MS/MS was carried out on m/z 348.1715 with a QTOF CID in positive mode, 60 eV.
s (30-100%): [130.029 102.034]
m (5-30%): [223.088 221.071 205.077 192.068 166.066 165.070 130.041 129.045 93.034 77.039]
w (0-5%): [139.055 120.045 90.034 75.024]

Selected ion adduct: [M+H]+. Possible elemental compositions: C21H21N3O2 (+2.4 ppm), C15H23F2N3O4 (-4.1 ppm), C16H21F4N3O (+6.2 ppm); 52 CHNOPSFCl formulas within 10 ppm. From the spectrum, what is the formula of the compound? C21H21N3O2. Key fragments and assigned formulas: 221.071 C14H9N2O+; 130.029 C8H4NO+; 129.045 C8H5N2+. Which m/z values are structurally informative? 77.039 = phenyl. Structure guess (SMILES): O=C(NCC1CCCC1)c1nn(-c2ccccc2)c(=O)c2ccccc12.
